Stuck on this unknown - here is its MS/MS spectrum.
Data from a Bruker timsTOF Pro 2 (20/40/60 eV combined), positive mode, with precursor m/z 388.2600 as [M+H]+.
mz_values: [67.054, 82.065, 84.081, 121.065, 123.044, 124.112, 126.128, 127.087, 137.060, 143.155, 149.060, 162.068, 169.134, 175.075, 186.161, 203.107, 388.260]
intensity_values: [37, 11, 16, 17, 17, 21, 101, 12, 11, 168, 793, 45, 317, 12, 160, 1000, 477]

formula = C22H33N3O3
smiles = CCCN1CCC(CNC(=O)NC2(c3ccc4c(c3)OCCO4)CCCC2)C1
